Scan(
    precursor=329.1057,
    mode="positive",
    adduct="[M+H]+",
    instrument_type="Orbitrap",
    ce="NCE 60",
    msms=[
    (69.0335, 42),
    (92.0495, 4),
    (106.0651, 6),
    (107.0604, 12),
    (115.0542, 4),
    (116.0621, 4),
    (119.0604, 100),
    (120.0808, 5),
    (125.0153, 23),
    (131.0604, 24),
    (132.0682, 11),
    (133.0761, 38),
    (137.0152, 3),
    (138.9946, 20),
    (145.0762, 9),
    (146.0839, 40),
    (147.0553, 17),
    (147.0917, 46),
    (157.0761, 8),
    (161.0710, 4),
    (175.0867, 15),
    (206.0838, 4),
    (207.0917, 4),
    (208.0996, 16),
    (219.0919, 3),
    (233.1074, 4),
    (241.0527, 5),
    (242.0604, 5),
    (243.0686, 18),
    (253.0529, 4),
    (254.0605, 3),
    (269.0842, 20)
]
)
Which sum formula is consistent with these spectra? C18H17ClN2O2. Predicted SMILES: CC1CC(=O)Nc2ccccc2N1C(=O)Cc1ccc(Cl)cc1.
